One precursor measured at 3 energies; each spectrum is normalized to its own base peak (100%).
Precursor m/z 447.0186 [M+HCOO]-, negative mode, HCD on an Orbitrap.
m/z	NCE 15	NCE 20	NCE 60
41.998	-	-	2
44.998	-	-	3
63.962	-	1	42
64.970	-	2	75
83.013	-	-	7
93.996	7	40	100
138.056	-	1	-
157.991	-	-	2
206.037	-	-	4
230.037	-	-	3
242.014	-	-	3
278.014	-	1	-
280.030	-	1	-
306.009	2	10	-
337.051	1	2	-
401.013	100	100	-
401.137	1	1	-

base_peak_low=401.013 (C16H15Cl2N2O4S-); base_peak_high=93.996 (CH4NO2S-)
{"formula": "C16H16Cl2N2O4S", "smiles": "CNS(=O)(=O)c1cc(C(=O)N2CCc3c(Cl)cc(Cl)cc3C2)c(C)o1"}
